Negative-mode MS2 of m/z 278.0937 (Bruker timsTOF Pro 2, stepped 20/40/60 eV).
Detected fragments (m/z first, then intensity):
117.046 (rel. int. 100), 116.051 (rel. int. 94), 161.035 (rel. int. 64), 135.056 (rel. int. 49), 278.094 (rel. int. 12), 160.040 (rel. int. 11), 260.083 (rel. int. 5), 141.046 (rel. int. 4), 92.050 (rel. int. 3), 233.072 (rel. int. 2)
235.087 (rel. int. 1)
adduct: [M-H]-
formula: C16H13N3O2
smiles: NC(=O)c1ccccc1NC(=O)c1c[nH]c2ccccc12
